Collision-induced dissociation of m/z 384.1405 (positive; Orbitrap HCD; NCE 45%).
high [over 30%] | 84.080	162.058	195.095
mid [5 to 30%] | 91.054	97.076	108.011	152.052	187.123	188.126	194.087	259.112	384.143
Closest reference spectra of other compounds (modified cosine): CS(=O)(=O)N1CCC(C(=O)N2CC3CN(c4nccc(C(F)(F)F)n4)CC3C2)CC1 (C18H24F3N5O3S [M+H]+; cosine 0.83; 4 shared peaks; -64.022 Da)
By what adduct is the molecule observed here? [M+H-H2O]+
Q: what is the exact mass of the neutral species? 401.1443
What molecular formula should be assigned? C17H27N3O4S2
Label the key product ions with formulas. 195.095 C10H15N2S+, 194.087 C10H14N2S+, 162.058 C6H12NO2S+, 108.011 C2H6NO2S+, 84.080 C5H10N+
Determine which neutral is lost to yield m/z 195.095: C7H11NO3S
Functional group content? amide, alcohol, tertiary amine, sulfonamide, piperidine, piperazine, thiophene
Please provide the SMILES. C1CN(S(C)(=O)=O)CCC1C(=O)N1CCN(CC(O)c2cccs2)CC1
